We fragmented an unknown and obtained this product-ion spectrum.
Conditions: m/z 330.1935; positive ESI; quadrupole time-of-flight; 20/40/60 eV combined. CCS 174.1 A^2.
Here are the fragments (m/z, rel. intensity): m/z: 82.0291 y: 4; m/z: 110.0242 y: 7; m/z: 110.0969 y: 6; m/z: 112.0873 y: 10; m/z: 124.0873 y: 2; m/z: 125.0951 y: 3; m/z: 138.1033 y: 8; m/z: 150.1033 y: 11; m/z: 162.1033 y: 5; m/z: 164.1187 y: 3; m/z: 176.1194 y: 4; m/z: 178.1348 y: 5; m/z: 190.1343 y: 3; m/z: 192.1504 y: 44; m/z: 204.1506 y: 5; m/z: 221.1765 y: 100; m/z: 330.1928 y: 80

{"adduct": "[M+H]+", "neutral_mass": "329.1852", "formula": "C17H23N5O2", "rdbe": "9", "smiles": "CC(C)c1n[nH]c(C2CN(C(=O)Cc3ccon3)CC2C2CC2)n1"}
